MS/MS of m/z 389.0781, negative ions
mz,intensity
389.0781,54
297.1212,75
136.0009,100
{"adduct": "[M-H]-", "formula": "C16H17F3N2O4S", "smiles": "O=S(=O)(NCCC1=CCCCC1)c1ccc(-c2cc(C(F)(F)F)on2)o1", "name": "N-[2-(CYCLOHEX-1-EN-1-YL)ETHYL]-5-[5-(TRIFLUOROMETHYL)-1,2-OXAZOL-3-YL]FURAN-2-SULFONAMIDE", "instrument": "Orbitrap ID-X", "collision_energy": "NCE 20"}
